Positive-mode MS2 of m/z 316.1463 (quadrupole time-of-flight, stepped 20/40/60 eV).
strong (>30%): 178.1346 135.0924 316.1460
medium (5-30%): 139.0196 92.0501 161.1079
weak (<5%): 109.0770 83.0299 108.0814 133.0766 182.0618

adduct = [M+H]+
formula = C17H18FN3O2
rdbe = 10
smiles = Cc1ccnc(N2CCN(C(=O)c3c(O)cccc3F)CC2)c1
